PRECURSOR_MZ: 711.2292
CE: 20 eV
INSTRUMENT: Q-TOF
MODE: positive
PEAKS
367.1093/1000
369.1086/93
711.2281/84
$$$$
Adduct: [2M+Na]+
Neutral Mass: 344.1195
Formula: C18H20N2O3S
